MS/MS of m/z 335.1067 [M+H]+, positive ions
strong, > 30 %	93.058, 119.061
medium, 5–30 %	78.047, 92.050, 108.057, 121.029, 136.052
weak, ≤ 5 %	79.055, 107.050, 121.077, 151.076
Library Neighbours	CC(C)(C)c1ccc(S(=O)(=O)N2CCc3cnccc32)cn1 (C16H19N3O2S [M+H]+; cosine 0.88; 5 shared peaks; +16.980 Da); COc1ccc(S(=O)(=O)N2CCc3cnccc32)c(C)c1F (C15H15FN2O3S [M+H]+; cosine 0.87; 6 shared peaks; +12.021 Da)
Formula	C16H18N2O4S
Precursor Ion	C16H19N2O4S+
Smiles	COc1cc(C)c(S(=O)(=O)N2CCc3cnccc32)cc1OC
Instrument	Bruker timsTOF Pro 2
Collision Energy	60 eV
Ccs	179.4
